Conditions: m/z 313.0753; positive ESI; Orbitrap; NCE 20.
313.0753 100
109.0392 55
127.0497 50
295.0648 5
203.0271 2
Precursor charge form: [M+H]+. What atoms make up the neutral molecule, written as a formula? C15H12N4O2S. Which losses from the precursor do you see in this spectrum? H2O (water) to 295.0648. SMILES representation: Cn1ccc(C(=O)Nc2nc3c(s2)COc2ccccc2-3)n1.
